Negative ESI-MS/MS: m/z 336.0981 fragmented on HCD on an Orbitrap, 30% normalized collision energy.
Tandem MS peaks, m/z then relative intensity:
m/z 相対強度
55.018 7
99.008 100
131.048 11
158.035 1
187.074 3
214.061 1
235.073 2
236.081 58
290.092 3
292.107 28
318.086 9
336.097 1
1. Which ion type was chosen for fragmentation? [M-H]-
2. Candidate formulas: C10H20Cl2F3N5 (+1.8 ppm), C11H12FN9O3 (+2.0 ppm), C18H15N3O4 (-2.6 ppm), C11H21ClN5O3P (-5.0 ppm); 35 CHNOPSFCl formulas within 5 ppm
3. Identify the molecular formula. C18H15N3O4
4. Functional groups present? carboxylic acid, amide, benzene ring, pyrazole
5. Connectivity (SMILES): c1ccc(C(=O)n2ncc3cc(NC(=O)CCC(=O)O)ccc32)cc1
